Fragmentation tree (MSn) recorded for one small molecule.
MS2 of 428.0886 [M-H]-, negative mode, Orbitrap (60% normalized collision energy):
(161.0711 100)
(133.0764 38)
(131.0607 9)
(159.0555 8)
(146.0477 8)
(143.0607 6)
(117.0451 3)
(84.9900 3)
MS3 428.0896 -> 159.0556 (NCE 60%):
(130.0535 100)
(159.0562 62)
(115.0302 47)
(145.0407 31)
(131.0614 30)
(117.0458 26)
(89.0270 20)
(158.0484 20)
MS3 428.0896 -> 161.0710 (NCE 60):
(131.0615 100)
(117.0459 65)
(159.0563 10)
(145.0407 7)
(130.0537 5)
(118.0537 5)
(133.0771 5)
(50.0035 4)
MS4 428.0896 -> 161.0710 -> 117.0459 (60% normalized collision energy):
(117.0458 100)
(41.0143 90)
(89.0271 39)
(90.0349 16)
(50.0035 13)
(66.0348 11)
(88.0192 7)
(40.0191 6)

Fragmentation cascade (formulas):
C18H17F3N3O4S- -(C9H10F3NO3S)-> C9H7N2O-
C18H17F3N3O4S- -(C9H8F3NO3S)-> C9H9N2O- -(C2H4O)-> C7H5N2-
- Molecular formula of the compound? C18H18F3N3O4S
- Proposed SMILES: Cc1nn(CCNS(=O)(=O)c2ccc(OC(F)(F)F)cc2)c(C)c1-c1ccco1
